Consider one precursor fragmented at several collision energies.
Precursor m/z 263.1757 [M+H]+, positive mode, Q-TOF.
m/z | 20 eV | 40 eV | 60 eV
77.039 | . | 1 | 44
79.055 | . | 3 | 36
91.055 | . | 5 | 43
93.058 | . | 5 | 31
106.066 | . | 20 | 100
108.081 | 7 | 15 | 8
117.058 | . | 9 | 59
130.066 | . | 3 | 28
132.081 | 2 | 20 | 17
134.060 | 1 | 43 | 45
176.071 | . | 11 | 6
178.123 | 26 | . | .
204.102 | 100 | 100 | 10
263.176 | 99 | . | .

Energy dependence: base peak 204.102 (C12H14NO2+) at low CE -> 106.066 (C7H8N+) at high CE.
{"formula": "C15H22N2O2", "smiles": "Cc1cc(NC2CCOC2)ccc1C(=O)NC(C)C", "name": "2-methyl-4-[(oxolan-3-yl)amino]-N-(propan-2-yl)benzamide"}
